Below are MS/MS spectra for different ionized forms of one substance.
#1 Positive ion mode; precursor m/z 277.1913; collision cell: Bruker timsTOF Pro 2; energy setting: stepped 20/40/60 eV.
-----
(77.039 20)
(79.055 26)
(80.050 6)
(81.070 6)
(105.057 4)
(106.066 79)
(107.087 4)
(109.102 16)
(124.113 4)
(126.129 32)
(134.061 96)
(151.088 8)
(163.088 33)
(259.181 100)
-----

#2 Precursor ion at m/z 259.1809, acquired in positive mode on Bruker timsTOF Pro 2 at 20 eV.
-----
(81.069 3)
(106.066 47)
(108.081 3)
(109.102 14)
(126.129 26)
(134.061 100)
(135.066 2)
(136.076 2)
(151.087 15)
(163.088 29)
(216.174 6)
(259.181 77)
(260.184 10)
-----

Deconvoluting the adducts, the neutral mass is 276.1840 from 277.1913 as [M+H]+, 276.1842 from 259.1809 as [M+H-H2O]+.
Question: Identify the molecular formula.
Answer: C16H24N2O2
Question: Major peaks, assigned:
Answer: from the [M+H]+ precursor, 259.181 C16H23N2O+; 163.088 C9H11N2O+; 134.061 C8H8NO+; 126.129 C8H16N+; 106.066 C7H8N+
Question: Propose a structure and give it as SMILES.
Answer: c1c[nH]c(C(=O)NCC2(O)CCC(C)CC2)c1C1CC1
Question: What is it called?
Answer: 3-cyclopropyl-N-[(1-hydroxy-4-methylcyclohexyl)methyl]-1H-pyrrole-2-carboxamide
